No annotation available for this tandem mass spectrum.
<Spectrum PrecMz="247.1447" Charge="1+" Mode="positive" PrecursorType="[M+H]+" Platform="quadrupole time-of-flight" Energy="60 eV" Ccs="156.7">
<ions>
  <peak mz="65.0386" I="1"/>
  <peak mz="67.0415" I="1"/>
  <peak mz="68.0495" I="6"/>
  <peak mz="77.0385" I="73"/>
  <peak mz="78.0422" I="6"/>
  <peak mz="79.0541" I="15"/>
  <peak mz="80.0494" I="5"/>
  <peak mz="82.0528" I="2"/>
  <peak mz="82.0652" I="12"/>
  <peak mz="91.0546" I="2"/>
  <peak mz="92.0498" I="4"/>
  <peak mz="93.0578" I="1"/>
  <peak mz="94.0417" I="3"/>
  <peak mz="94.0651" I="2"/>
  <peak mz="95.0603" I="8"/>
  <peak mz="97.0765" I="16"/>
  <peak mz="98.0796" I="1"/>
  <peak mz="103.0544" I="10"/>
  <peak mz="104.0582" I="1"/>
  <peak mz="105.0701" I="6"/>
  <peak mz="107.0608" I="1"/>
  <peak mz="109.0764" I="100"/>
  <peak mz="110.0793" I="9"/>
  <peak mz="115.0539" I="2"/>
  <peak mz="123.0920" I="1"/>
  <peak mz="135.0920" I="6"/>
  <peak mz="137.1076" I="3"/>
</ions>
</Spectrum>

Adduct [M+H]+ -> M = 247.1447 - 1.0073 = 246.1374 Da
Mass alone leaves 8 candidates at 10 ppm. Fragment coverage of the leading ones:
C7H18N8S -0.4 ppm, 84%
C11H19FN2O3 -2.2 ppm, 62%
C14H18N2O2 +2.4 ppm, 96%
C9H19ClN6 +5.9 ppm, 59%
C7H15FN8O +8.7 ppm, 94%
Chosen: C14H18N2O2. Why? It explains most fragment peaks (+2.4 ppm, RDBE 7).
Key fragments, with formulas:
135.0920 C8H11N2+, loss of C6H8O2
109.0764 C6H9N2+, loss of C8H10O2
105.0701 C8H9+, loss of C6H10N2O2
103.0544 C8H7+, loss of C6H12N2O2
97.0765 C5H9N2+, loss of C9H10O2
95.0603 C5H7N2+, loss of C9H12O2
80.0494 C5H6N+, loss of C9H13NO2
79.0541 C6H7+, loss of C8H12N2O2
77.0385 C6H5+, loss of C8H14N2O2; phenyl
Proposed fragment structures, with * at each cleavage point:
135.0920 *CC(*)Cn1nc(C)cc1C
109.0764 *Cn1nc(C)cc1C
97.0765 *n1nc(C)cc1C
95.0603 *n1nc(C)cc1C
All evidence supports C14H18N2O2 with the connectivity c1ccccc1OCC(O)Cn1nc(C)cc1C.
